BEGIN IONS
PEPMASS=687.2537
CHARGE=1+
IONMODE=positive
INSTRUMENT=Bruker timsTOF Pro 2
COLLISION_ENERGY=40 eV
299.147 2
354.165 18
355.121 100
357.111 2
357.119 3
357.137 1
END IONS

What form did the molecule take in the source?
[2M+Na]+
Neutral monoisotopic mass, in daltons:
332.1307
What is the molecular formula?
C16H20N4O2S
How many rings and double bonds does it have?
9
